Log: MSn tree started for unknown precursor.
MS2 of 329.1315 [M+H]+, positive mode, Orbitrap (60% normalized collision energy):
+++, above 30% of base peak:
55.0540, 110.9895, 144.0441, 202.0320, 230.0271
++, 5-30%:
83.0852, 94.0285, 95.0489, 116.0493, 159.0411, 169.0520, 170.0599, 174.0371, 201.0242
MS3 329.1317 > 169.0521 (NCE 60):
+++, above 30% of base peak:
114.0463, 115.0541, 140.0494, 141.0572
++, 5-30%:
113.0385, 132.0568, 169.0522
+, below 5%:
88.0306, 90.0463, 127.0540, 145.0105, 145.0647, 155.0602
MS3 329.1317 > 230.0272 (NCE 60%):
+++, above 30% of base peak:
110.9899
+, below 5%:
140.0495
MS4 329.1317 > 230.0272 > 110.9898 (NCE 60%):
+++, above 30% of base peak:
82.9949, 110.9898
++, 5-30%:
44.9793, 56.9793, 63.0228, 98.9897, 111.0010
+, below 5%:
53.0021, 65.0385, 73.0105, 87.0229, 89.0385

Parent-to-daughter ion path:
C18H21N2O2S+ -(C7H14NOS)-> C11H7NO+
C18H21N2O2S+ -(C6H13N)-> C12H8NO2S+ -(C7H5NO)-> C5H3OS+
Formula	C18H20N2O2S
Smiles	c1ccc(NC(=O)c2cccs2)cc1C(=O)N1CCC(C)CC1
